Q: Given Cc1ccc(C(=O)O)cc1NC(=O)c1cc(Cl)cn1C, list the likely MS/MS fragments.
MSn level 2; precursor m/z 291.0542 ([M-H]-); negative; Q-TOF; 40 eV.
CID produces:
> (114.0123, 100) [C5H5ClN-]
> (132.0462, 66) [C8H6NO-]
> (157.0172, 18) [C6H6ClN2O-]
> (176.0361, 6) [C9H6NO3-]
> (176.0396, 3)
